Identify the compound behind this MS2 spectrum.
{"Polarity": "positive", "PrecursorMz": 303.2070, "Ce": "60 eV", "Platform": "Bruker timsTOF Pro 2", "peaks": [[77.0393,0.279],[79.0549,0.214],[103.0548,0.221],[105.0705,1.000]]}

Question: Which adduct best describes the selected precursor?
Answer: [M+H]+
Question: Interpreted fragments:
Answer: 105.0705 C8H9+; 103.0548 C8H7+; 79.0549 C6H7+; 77.0393 C6H5+
Question: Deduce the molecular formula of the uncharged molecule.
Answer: C18H26N2O2
Question: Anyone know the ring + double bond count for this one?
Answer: 7
Question: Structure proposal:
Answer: C1CC(C(=O)N2CCCN(Cc3ccccc3C)CC2)CO1
